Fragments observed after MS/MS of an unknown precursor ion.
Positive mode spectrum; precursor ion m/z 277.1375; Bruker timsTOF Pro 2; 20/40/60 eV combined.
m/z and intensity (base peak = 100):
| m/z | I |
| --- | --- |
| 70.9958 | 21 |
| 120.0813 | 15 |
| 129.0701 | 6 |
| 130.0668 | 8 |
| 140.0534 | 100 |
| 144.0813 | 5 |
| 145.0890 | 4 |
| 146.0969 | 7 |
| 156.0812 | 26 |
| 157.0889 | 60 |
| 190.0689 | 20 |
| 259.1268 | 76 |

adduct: [M+H]+
neutral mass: 276.1296
precursor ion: C15H21N2OS+
fragments: 259.1268 C15H19N2S+; 140.0534 C7H10NS+; 120.0813 C8H10N+
neutral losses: H2O (water) to 259.1268
formula: C15H20N2OS
rdbe: 7
groups: alcohol, aniline nitrogen, benzene ring, thiazole
smiles: Cc1ccc(CO)cc1NCc1csc(C(C)C)n1
name: [4-methyl-3-({[2-(propan-2-yl)-1,3-thiazol-4-yl]methyl}amino)phenyl]methanol
